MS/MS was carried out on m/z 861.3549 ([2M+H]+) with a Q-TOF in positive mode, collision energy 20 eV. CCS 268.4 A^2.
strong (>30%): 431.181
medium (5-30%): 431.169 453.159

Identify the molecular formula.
C23H27FN2O3S
